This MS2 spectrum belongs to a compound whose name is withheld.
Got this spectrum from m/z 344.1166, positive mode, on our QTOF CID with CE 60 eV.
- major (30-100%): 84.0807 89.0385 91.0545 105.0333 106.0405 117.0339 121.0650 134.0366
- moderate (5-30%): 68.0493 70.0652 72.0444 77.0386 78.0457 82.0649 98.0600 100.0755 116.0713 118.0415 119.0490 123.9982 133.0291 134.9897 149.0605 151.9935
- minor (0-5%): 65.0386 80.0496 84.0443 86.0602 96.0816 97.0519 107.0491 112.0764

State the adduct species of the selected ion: [M+H]+
What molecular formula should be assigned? C15H21NO6S
Canonical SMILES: COC(=O)c1ccc(C)c(S(=O)(=O)N2CC(CO)OCC2C)c1
